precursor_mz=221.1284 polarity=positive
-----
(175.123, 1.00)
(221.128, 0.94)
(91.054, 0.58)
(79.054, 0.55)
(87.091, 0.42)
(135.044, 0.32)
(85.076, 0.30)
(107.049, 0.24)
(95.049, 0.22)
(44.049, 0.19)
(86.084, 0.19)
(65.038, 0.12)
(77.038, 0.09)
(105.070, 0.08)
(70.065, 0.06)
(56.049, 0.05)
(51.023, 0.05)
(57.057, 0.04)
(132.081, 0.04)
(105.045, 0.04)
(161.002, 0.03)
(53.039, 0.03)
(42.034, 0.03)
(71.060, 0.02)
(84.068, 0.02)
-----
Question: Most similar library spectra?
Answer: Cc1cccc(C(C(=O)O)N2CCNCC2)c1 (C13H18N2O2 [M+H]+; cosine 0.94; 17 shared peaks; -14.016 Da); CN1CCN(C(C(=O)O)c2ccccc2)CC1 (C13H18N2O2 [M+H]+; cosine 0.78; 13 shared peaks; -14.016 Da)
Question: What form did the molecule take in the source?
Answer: [M+H]+
Question: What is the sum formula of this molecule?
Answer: C12H16N2O2
Question: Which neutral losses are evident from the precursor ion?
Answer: CH2O2 (formic acid (or H2O + CO)) to 175.123
Question: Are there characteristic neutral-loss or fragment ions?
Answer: 91.054 = benzyl/tropylium, 77.038 = phenyl
Question: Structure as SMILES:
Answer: C(=O)(O)C(c1ccccc1)N1CCNCC1
Question: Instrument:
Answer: Orbitrap ID-X, MSn scans merged into one pseudo-MS2
Question: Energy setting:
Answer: stepped or merged NCE 20/30/40/60
